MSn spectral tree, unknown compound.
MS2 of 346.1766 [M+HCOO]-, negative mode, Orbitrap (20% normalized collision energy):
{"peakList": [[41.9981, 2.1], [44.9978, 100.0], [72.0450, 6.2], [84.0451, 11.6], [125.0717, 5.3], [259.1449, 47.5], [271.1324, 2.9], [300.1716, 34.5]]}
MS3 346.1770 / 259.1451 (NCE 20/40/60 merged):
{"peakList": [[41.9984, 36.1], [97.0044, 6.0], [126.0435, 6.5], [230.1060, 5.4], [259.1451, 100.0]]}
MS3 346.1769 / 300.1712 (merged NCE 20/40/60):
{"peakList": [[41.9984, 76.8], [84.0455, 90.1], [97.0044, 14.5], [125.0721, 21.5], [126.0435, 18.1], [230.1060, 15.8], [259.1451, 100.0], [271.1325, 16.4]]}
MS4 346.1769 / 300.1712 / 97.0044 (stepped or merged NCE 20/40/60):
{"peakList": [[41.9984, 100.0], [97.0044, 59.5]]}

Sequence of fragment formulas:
C18H24N3O4-, minus CH2O2 gives C17H22N3O2-
Formula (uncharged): C17H23N3O2
Deduced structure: CCc1onc(C)c1NC(=O)NC(C)c1cc(C)cc(C)c1
